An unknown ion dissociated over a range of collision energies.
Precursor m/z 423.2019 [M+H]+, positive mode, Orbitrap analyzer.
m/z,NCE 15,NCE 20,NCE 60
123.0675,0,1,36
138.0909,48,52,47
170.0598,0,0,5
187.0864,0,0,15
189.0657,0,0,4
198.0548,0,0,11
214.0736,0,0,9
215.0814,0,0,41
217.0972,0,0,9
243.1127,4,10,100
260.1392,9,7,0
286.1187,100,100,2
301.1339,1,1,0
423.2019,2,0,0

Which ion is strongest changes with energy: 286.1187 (C15H16N3O3+) at the low end, 243.1127 (C14H15N2O2+) at the high end.
Assign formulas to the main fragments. 286.1187 C15H16N3O3+, 243.1127 C14H15N2O2+, 215.0814 C12H11N2O2+, 198.0548 C12H8NO2+, 187.0864 C11H11N2O+, 138.0909 C8H12NO+
Which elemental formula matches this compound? C23H26N4O4
What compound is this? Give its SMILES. CCOc1ccc(-c2ccc(=O)n(CCNC(=O)Nc3cc(C)ccc3OC)n2)cc1
